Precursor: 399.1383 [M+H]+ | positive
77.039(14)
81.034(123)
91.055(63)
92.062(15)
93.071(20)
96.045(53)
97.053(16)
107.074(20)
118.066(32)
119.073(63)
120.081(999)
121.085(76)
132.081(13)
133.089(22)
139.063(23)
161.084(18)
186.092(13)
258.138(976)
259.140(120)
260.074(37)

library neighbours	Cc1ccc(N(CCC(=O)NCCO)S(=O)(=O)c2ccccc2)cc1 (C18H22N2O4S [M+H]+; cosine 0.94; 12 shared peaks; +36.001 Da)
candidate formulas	C21H22N2O4S (+2.5 ppm), C13H23F5N2O4S (+2.9 ppm), C13H27Cl2F3N4S (+6.2 ppm), C13H23FN4O7S (+9.7 ppm), C13H27ClF3N2O4P (-9.8 ppm); 162 CHNOPSFCl formulas within 10 ppm
formula	C21H22N2O4S
precursor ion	C21H23N2O4S+
fragments	258.138 C15H18N2O2+; 120.081 C8H10N+; 81.034 C5H5O+
rdbe	12
smiles	Cc1ccc(N(CCC(=O)NCc2ccco2)S(=O)(=O)c2ccccc2)cc1
instrument	Bruker timsTOF Pro 2
collision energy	20/40/60 eV combined
ccs	193.3
